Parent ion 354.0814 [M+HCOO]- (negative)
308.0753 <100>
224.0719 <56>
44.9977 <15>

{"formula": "C15H16FNO3S", "fragments": "308.0753 C15H15FNO3S-", "smiles": "COc1ccc(C(=O)NCC(C)(O)c2cccs2)cc1F", "instrument": "Orbitrap ID-X", "collision_energy": "NCE 15"}
